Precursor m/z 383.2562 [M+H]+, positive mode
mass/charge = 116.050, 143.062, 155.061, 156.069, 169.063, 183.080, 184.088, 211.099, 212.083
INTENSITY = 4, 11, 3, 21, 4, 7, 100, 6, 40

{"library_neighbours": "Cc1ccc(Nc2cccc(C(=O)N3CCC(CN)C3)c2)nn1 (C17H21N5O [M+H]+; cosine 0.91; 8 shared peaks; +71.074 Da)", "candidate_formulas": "C21H30N6O (+2.1 ppm), C20H35ClN4O (-2.7 ppm), C15H32F2N6O3 (-3.9 ppm), C19H40FO2PS (+4.9 ppm), C15H35ClN6O3 (+7.9 ppm); 36 CHNOPSFCl formulas within 10 ppm", "formula": "C21H30N6O", "fragments": "212.083 C12H10N3O+, 184.088 C11H10N3+, 156.069 C10H8N2+", "smiles": "Cc1ccc(Nc2cccc(C(=O)NCC(C)CN3CCN(C)CC3)c2)nn1", "name": "N-[2-methyl-3-(4-methylpiperazin-1-yl)propyl]-3-[(6-methylpyridazin-3-yl)amino]benzamide", "instrument": "Bruker timsTOF Pro 2", "collision_energy": "60 eV", "ccs": "193.4"}
